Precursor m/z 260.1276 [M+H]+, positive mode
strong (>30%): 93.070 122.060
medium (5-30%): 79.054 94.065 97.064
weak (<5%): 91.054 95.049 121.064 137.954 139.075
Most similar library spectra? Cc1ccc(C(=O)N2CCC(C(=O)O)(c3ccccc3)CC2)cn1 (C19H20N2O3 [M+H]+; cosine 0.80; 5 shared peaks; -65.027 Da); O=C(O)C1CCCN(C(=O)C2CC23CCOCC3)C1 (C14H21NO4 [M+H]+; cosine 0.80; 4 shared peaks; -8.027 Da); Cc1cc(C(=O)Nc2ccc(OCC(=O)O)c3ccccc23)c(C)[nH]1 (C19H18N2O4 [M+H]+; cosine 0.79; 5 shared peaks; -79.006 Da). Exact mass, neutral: 259.1208. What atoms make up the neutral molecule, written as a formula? C15H17NO3. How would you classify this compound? Organic acids and derivatives > Carboxylic acids and derivatives > Amino acids, peptides, and analogues. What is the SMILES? CC=CC=CC(CC(=O)O)Nc1ccc(C=O)cc1. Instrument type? Orbitrap ID-X. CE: NCE 30.
